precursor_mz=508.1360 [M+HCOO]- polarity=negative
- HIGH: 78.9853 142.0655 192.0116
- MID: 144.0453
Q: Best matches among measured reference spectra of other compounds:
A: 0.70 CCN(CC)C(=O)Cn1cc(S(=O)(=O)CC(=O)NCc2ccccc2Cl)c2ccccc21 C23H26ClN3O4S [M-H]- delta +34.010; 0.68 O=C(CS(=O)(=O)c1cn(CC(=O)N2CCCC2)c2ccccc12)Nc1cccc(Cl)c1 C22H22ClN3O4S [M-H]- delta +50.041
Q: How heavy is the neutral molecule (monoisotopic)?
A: 463.1377
Q: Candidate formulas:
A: C22H23F2N3O4S (+0.1 ppm), C19H21F4N3O6 (+2.5 ppm), C21H22FN3O8 (-2.8 ppm), C19H30ClF4NOS2 (-3.3 ppm), C23H24F2NO5P (+3.8 ppm); 147 CHNOPSFCl formulas within 5 ppm
Q: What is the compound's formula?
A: C22H23F2N3O4S
Q: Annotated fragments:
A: 78.9853 CH3O2S-
Q: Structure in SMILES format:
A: CCN(CC)C(=O)Cn1cc(S(=O)(=O)CC(=O)Nc2ccc(F)cc2F)c2ccccc21
Q: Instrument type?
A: Orbitrap ID-X
Q: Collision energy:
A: 60% (normalized)
